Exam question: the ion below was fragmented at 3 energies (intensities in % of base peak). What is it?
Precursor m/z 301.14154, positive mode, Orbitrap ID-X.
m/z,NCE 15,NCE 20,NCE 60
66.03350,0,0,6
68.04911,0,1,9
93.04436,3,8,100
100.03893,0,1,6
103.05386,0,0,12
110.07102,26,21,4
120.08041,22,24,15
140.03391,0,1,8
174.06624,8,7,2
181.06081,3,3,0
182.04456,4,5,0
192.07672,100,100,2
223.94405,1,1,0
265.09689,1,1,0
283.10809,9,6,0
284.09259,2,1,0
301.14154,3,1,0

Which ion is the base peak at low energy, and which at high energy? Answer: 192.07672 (C9H10N3O2+) and 93.04436 (C5H5N2+), respectively.
- Which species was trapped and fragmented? [M+H]+
- What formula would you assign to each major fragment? 192.07672 C9H10N3O2+; 110.07102 C5H8N3+; 93.04436 C5H5N2+
- What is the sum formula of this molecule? C14H16N6O2
- SMILES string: O=C(CCC(=O)NN=Cc1ccc[nH]1)NN=Cc1ccc[nH]1
